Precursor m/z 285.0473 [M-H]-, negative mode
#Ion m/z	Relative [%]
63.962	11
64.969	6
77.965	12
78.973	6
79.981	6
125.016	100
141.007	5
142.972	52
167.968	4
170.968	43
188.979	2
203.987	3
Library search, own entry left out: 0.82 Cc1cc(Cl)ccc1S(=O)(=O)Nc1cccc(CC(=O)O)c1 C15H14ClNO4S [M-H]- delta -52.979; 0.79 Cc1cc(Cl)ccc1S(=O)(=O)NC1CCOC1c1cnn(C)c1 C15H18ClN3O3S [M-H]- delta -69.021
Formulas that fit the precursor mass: C12H15ClN2O2S (+1.0 ppm), C10H8F6N2O (+1.7 ppm), C8H5F3N8O (+2.6 ppm), C16H12FO2P (-4.6 ppm); 49 CHNOPSFCl formulas within 10 ppm
Which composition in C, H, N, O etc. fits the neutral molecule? C12H15ClN2O2S
What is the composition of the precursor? C12H14ClN2O2S-
Structure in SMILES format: CCC(CC#N)NS(=O)(=O)c1ccc(Cl)cc1C
Instrument: Bruker timsTOF Pro 2
Energy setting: 60 eV
Collision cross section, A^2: 159.2
